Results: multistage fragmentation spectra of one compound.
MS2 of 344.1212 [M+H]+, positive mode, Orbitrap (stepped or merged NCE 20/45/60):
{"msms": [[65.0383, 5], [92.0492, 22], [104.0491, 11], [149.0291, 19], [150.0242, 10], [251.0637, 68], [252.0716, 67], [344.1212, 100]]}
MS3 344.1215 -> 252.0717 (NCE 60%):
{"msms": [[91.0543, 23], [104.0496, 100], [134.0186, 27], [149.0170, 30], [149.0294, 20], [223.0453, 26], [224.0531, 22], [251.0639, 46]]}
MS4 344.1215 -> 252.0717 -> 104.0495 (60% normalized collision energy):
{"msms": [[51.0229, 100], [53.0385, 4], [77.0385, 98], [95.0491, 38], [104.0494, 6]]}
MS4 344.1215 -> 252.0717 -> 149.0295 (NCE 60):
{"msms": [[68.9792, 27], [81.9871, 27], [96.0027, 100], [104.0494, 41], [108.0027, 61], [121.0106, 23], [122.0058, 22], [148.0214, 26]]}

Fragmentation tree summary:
C21H18N3S+ -(C6H6N)-> C15H12N2S+
formula: C21H17N3S
smiles: c1ccc(N=c2scc(-c3ccccc3)n2Cc2cccnc2)cc1
